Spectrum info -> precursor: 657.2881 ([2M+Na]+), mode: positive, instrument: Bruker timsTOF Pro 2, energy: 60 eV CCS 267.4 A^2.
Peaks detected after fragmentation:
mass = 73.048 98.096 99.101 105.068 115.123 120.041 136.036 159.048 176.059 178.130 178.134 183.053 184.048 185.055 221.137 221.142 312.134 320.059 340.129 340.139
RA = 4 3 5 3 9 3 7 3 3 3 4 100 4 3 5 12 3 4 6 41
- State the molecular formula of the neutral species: C15H19N5O3
- Which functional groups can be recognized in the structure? amide, alcohol, pyridine, morpholine
- Any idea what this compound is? (6-methyl-4-{1-[(pyridin-2-yl)methyl]-1H-1,2,3-triazole-4-carbonyl}morpholin-2-yl)methanol
- Structure, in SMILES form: CC1CN(C(=O)c2cn(Cc3ccccn3)nn2)CC(CO)O1
